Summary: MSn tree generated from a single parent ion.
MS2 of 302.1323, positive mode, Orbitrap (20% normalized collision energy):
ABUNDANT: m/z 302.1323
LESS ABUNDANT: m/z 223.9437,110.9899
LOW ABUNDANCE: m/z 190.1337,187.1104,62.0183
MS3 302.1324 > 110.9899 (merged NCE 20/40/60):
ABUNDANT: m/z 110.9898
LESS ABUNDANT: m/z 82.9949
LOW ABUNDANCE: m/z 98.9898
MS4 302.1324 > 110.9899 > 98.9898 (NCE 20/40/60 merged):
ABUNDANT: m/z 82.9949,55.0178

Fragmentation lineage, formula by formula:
C16H20N3OS+ -(C11H17N3)-> C5H3OS+ -(C)-> C4H3OS+
{"adduct": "[M+H]+", "formula": "C16H19N3OS", "smiles": "CN1CCN(c2ccccc2NC(=O)c2cccs2)CC1", "name": "N-[2-(4-methylpiperazin-1-yl)phenyl]thiophene-2-carboxamide"}
